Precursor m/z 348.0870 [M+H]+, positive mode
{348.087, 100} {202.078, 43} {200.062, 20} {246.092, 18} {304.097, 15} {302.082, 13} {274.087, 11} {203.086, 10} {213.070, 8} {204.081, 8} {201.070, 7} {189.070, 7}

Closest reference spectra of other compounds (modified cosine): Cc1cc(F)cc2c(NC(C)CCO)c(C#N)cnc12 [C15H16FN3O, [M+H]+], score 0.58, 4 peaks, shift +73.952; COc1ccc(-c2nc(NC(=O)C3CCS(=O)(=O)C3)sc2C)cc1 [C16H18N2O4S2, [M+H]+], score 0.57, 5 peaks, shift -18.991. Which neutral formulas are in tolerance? C9H18FN3O8S (-0.4 ppm), C20H13NO5 (+1.0 ppm), C18H15F2NO2S (+1.6 ppm), C12H17N3O7S (+2.9 ppm); 46 CHNOPSFCl formulas within 5 ppm. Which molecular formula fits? C20H13NO5. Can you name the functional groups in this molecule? lactone, phenol, aniline nitrogen, benzene ring. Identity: 5-Aminofluorescein. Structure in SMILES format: c1(O)ccc2c(c1)Oc1cc(O)ccc1C21OC(=O)c2cc(N)ccc21. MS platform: Orbitrap ID-X, MSn scans merged into one pseudo-MS2. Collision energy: NCE 20/40/60/75 merged.
